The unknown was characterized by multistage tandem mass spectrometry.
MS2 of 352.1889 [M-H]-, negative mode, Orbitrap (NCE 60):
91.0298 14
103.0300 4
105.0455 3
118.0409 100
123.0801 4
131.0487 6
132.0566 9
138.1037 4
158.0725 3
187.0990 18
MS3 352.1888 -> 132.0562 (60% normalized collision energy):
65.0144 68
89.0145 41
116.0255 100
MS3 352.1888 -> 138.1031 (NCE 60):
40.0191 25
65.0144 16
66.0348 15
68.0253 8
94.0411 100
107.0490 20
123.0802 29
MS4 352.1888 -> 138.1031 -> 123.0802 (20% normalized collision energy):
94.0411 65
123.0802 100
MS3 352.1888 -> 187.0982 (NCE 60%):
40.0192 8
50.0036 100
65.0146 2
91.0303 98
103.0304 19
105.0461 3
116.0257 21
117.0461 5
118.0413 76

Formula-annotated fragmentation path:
C18H22N7O- -(C11H16N4O)-> C7H6N3-
C18H22N7O- -(C11H10N4O)-> C7H12N3- -(CH3)-> C6H9N3-
C18H22N7O- -(C8H11N3O)-> C10H11N4-
Formula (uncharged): C18H23N7O. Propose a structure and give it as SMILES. CCCc1cc(NC(=O)N2CCN(c3ccc(C#N)cn3)CC2)n(C)n1.
